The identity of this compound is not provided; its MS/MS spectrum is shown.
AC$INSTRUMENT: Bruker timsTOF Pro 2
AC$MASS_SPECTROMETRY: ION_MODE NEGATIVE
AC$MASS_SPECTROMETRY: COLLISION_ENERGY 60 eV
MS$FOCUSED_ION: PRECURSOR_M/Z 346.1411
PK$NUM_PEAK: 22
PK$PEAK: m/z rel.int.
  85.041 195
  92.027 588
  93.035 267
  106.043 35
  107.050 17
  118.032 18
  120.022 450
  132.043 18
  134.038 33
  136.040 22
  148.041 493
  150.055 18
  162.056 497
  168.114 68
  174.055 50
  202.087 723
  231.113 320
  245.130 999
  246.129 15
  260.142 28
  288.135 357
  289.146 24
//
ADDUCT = [M-H]-
NEUTRAL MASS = 347.1481
PRECURSOR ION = C17H20N3O5-
FRAGMENTS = 288.135 C15H18N3O3-, 245.130 C14H17N2O2-, 231.113 C13H15N2O2-, 202.087 C12H12NO2-, 162.056 C9H8NO2-, 148.041 C8H6NO2-, 93.035 C6H5O-, 85.041 C3H5N2O-
FORMULA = C17H21N3O5
RDBE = 9
GROUPS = carboxylic acid, amide, urea, benzene ring, piperidine
SMILES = O=C(O)COc1ccc(C(=O)N2CCCC(N3CCNC3=O)C2)cc1
